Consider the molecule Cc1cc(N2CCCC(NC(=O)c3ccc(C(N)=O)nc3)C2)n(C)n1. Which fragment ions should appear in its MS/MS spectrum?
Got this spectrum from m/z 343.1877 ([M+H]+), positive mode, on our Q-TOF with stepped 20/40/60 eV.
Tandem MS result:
strong, > 30 %: 343.189 [C17H23N6O2+]. medium, 5–30 %: 110.072 [C5H8N3+] / 121.040 [C6H5N2O+] / 124.087 [C6H10N3+] / 149.035 [C7H5N2O2+] / 162.103 [C9H12N3+] / 163.110 / 177.126 / 178.134 [C10H16N3+] / 232.109 [C12H14N3O2+]. weak, ≤ 5 %: 78.034 [C5H4N+] / 109.076 [C6H9N2+] / 122.073 [C6H8N3+] / 148.088 [C8H10N3+] / 150.103 [C8H12N3+] / 159.056 [C9H7N2O+] / 176.119 [C10H14N3+] / 298.167 [C16H20N5O+].
Ion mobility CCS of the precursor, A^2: 186.6
